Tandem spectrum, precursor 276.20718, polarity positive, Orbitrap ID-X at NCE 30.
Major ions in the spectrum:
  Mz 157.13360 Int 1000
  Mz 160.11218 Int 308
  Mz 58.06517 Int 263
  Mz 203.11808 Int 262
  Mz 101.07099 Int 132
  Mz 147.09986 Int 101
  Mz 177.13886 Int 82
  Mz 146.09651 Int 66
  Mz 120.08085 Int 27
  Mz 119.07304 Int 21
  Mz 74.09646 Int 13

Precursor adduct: [M+H]+. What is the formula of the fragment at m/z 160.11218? C11H14N+. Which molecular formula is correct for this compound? C16H25N3O. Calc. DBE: 6. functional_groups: aniline nitrogen, urea, benzene ring. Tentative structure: C(C)(CC)NC(=O)NCC(C)N1CCc2ccccc21.
